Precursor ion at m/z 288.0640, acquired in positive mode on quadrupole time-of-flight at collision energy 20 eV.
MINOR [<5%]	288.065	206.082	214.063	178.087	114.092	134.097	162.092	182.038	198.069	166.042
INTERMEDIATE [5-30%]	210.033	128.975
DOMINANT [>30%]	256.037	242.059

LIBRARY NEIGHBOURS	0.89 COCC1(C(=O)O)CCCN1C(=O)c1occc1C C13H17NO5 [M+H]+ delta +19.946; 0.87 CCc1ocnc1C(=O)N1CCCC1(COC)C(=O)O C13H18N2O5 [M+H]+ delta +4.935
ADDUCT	[M+H]+
FORMULA	C12H14ClNO5
NEUTRAL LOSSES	CH4O (methanol) to 256.037; CH2O2 (formic acid (or H2O + CO)) to 242.059
SMILES	C1(COC)(C(=O)O)CCCN1C(=O)c1ccc(Cl)o1
